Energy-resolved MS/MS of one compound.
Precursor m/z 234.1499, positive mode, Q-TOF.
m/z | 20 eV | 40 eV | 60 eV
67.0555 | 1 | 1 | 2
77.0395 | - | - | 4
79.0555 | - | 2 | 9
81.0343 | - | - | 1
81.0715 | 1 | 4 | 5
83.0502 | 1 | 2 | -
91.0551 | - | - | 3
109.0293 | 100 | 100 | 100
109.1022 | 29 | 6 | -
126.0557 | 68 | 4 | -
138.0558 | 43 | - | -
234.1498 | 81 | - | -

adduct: [M+H-H2O]+
fragments: 138.0558 C7H8NO2+; 126.0557 C6H8NO2+; 109.1022 C8H13+; 109.0293 C6H5O2+
formula: C14H21NO3
smiles: Cc1ccc(C(=O)NCC2(O)CCCCCC2)o1
